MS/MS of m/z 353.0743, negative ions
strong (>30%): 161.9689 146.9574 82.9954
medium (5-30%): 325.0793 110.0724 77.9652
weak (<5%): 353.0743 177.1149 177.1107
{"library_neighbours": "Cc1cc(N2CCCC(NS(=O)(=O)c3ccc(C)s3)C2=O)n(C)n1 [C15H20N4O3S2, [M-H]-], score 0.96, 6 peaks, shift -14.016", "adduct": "[M-H]-", "neutral_mass": "354.0820", "formula": "C14H18N4O3S2", "smiles": "Cc1cc(N2CCCC(NS(=O)(=O)c3cccs3)C2=O)n(C)n1", "instrument": "Bruker timsTOF Pro 2", "collision_energy": "40 eV", "ccs": "181.0"}
